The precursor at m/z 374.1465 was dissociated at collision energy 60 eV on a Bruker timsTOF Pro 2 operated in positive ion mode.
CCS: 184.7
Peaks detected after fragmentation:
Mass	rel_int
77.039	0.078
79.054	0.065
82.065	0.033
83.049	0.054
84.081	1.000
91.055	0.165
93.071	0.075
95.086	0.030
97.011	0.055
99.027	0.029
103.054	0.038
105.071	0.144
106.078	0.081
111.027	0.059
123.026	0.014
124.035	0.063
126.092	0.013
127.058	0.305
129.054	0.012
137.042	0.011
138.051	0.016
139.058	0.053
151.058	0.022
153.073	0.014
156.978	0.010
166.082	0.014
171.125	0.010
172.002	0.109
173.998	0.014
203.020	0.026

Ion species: [M+H]+
Neutral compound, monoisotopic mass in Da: 373.1382
PRECURSOR_FORMULA: C17H28NO4S2+
What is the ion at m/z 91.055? C7H7+
Identify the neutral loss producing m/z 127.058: C10H17NO4S
Composition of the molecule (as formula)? C17H27NO4S2
What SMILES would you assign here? CC1(C)CN(S(=O)(=O)c2ccc(C(C)(C)C)s2)CC2(CCOC2)O1
